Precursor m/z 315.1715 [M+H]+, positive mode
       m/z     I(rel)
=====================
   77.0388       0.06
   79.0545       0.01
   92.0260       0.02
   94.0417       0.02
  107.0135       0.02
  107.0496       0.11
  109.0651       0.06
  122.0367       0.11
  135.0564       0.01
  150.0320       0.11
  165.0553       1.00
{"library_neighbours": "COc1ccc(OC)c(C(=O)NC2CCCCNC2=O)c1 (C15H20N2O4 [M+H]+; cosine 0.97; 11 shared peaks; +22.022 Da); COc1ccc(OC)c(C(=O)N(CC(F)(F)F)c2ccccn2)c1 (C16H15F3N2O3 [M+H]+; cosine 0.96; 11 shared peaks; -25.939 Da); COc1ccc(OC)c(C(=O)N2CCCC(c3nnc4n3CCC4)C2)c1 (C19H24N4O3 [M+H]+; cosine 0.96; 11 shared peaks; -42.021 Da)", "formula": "C18H22N2O3", "precursor_ion": "C18H23N2O3+", "fragments": "165.0553 C9H9O3+; 122.0367 C7H6O2+; 107.0496 C7H7O+", "smiles": "COc1ccc(OC)c(C(=O)N2CCC(n3cccc3)CC2)c1", "instrument": "Bruker timsTOF Pro 2", "collision_energy": "40 eV", "ccs": "177.4"}
